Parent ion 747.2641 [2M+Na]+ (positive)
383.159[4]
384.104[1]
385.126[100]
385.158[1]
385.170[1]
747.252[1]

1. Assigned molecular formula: C20H18N4O3
2. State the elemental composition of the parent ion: C40H36N8NaO6+
3. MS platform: Bruker timsTOF Pro 2
4. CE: 20 eV
5. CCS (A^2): 283.1
